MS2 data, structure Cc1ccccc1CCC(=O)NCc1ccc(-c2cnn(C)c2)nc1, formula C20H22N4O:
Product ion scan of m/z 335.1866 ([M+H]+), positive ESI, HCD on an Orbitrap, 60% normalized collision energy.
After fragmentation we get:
major: m/z 172.0867 [C10H10N3+]
moderate: m/z 105.0695 [C8H9+] / 143.0601 [C9H7N2+] / 145.0757 [C9H9N2+] / 173.0946 [C10H11N3+] / 187.0977 [C10H11N4+] / 189.1134 [C10H13N4+]
minor: m/z 131.0601 [C8H7N2+]
